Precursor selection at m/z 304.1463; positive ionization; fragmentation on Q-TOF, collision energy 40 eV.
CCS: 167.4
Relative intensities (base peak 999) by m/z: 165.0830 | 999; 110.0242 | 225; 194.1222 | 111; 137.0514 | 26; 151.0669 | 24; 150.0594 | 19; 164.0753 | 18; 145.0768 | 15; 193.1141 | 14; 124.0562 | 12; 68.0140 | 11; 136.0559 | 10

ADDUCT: [M+H]+
PRECURSOR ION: C16H19FN3O2+
FORMULA: C16H18FN3O2
SMILES: CCCN1CCN(C(=O)c2ncoc2C)c2cc(F)ccc21
NAME: 6-fluoro-4-(5-methyl-1,3-oxazole-4-carbonyl)-1-propyl-1,2,3,4-tetrahydroquinoxaline
